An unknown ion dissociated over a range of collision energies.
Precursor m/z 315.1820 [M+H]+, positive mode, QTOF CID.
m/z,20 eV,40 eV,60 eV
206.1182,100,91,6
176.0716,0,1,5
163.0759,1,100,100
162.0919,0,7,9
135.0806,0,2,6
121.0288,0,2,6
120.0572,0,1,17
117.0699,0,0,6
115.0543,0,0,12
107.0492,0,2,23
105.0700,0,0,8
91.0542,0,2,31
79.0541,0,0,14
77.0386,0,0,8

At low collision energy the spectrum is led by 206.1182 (C12H16NO2+); at high energy, 163.0759 (C10H11O2+) takes over.
Formula: C17H22N4O2
Smiles: CC(C)c1ccc(O)c(C(=O)NCCn2cnnc2C2CC2)c1
